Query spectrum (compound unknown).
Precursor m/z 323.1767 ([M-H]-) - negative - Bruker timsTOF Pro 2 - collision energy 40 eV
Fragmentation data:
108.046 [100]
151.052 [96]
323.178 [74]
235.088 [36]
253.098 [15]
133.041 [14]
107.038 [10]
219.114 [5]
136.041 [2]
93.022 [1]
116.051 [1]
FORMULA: C20H24N2O2
SMILES: Cc1cc(=O)c(C(=O)NC2c3ccccc3CCC2C(C)C)c[nH]1
